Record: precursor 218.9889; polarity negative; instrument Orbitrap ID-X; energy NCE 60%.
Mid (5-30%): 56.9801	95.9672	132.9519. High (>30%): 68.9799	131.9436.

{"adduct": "[M-H]-", "formula": "C8H9ClO3S", "fragments": "132.9519 C4H2ClOS-, 131.9436 C4HClOS-, 95.9672 C4OS-", "groups": "carboxylic acid, thiophene, aryl chloride", "smiles": "CC(C)Oc1cc(C(=O)O)sc1Cl"}
